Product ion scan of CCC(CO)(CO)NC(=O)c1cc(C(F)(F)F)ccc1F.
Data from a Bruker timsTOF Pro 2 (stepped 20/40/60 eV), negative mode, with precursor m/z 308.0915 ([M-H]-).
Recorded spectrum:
# major, >30%
143.0114, 258.0747
# moderate, 5-30%
92.9950, 163.0177, 308.0933
# minor, <5%
114.0581, 141.0162, 161.0214
